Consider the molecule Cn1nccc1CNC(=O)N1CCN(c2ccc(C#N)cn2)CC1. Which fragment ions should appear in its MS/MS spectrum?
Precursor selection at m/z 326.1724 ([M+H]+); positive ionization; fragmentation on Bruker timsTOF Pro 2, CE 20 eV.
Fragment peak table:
mz,intensity,formula
95.061,100,C5H7N2+
189.114,46,C10H13N4+
326.173,29,C16H20N7O+
215.093,17,C11H11N4O+
83.061,9,C4H7N2+
146.072,6,C8H8N3+
138.067,6,C6H8N3O+
244.119,2,C12H14N5O+
Collision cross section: 165.2
